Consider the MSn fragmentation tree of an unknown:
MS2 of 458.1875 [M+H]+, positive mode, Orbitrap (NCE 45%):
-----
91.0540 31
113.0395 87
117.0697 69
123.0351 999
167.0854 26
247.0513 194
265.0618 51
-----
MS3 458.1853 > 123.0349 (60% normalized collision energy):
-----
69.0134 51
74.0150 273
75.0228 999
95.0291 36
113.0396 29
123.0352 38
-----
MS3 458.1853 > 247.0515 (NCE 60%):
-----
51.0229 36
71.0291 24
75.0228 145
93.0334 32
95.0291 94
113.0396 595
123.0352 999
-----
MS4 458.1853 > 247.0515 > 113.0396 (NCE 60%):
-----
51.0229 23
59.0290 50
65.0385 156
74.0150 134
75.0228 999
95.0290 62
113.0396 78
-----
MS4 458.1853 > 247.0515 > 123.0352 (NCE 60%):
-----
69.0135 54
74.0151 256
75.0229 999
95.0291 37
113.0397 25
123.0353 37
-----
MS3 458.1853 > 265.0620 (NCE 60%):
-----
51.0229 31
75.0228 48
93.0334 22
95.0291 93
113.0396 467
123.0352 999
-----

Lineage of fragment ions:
C27H25FN3O3+ -(C15H17N)-> C12H8FN2O3+
C27H25FN3O3+ -(C12H16FN)-> C15H9N2O3+
formula: C27H24FN3O3
smiles: c1ccccc1C(CCNC(=O)c1nn(-c2ccc(F)cc2)c(=O)cc1OC)c1ccccc1
